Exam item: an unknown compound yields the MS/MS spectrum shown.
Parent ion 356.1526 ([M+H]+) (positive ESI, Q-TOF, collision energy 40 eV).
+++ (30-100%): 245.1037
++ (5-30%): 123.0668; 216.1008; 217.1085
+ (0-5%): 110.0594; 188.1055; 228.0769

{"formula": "C18H18FN5O2", "smiles": "COc1cc(Cc2cnc(N)nc2N)ccc1OCc1cccnc1F"}
